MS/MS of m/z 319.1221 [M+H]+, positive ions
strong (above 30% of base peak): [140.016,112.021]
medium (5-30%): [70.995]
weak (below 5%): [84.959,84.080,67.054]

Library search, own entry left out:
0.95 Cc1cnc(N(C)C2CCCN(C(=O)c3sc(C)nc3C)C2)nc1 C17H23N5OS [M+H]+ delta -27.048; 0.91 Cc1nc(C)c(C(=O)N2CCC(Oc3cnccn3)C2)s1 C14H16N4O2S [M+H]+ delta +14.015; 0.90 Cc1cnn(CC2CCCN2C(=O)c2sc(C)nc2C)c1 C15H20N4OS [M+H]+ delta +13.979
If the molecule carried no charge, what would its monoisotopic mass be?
318.1150
Formula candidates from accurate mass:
C15H18N4O2S (-0.7 ppm), C13H12F2N8 (-1.5 ppm), C8H21ClFN6O2P (+3.8 ppm); 28 CHNOPSFCl formulas within 5 ppm
Formula:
C15H18N4O2S
Which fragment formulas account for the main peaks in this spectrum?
140.016 C6H6NOS+, 112.021 C5H6NS+
Top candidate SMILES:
Cc1nc(C)c(C(=O)N2CCCC(Oc3cccnn3)C2)s1
Instrument:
Orbitrap ID-X
Collision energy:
NCE 60
